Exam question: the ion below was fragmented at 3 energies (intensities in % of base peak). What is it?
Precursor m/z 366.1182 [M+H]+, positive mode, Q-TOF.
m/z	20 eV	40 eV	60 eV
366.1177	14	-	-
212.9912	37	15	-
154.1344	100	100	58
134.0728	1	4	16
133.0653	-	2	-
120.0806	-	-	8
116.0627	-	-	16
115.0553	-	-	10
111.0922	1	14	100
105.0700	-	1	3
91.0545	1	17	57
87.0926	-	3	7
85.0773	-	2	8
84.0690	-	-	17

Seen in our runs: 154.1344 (C8H16N3+) tops the low-energy scan, 111.0922 (C6H11N2+) tops the high-energy scan.
{"fragments": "212.9912 C9H10BrO+, 154.1344 C8H16N3+, 116.0627 C9H8+, 111.0922 C6H11N2+, 84.0690 C4H8N2+", "formula": "C17H24BrN3O", "smiles": "Brc1ccc(C(C)(CO)N2CCN(CCCC#N)CC2)cc1"}
